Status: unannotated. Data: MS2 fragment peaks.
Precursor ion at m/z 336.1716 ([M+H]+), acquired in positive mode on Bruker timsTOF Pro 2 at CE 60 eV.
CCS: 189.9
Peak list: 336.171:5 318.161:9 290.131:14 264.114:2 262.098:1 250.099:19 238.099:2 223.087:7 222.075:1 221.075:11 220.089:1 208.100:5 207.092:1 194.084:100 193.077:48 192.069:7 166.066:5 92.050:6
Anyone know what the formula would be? C20H21N3O2. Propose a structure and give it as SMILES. CC1(O)CCCN(C(=O)c2ccc(-n3cnc4ccccc43)cc2)C1. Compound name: 1-[4-(1H-1,3-benzodiazol-1-yl)benzoyl]-3-methylpiperidin-3-ol.
